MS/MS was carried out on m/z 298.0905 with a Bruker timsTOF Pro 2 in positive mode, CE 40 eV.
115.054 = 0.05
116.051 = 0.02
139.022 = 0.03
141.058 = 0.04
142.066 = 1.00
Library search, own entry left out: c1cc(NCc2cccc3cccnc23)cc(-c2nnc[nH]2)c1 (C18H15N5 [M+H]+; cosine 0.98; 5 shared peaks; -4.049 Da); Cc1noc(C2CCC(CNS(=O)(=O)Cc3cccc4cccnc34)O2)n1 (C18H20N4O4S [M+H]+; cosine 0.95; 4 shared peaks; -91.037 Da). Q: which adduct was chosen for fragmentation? [M+H]+. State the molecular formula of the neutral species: C17H15NO2S. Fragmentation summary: 142.066 C10H8N+, 141.058 C10H7N+. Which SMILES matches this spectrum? Cc1ccc(S(=O)(=O)Cc2cccc3cccnc23)cc1.
